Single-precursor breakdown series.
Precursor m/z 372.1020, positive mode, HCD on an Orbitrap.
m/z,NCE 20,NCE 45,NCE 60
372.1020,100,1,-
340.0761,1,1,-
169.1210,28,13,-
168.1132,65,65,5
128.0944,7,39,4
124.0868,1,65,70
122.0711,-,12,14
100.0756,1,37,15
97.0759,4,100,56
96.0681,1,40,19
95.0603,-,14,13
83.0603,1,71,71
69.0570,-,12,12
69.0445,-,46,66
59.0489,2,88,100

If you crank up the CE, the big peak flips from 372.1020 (C15H19FN3O5S+) to 59.0489 (C3H7O+).
1. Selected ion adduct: [M+H]+
2. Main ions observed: 169.1210 C8H15N3O+, 168.1132 C8H14N3O+, 124.0868 C6H10N3+, 122.0711 C6H8N3+, 97.0759 C5H9N2+, 96.0681 C5H8N2+, 95.0603 C5H7N2+, 59.0489 C3H7O+
3. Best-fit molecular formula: C15H18FN3O5S
4. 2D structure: c1(C(=O)O)ccc(S(=O)(=O)Nc2c(C)nn(CCOC)c2C)cc1F
